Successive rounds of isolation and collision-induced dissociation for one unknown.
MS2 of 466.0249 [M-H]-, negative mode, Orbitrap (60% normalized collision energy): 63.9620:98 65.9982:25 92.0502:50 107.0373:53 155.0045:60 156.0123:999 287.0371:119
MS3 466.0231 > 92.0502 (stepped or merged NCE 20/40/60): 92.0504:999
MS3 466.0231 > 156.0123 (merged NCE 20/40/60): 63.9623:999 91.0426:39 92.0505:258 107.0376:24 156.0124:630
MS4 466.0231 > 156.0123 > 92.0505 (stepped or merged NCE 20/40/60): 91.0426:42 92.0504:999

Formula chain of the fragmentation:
C20H12ClF3N3O3S- -(C14H6ClF3N2O3S)-> C6H6N-
C20H12ClF3N3O3S- -(C14H6ClF3N2O)-> C6H6NO2S- -(O2S)-> C6H6N-
Question: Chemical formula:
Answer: C20H13ClF3N3O3S
Question: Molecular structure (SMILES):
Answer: N#Cc1cc(NS(=O)(=O)c2ccc(N)cc2)ccc1Oc1ccc(Cl)c(C(F)(F)F)c1
Question: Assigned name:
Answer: Lp-PLA2-IN-3
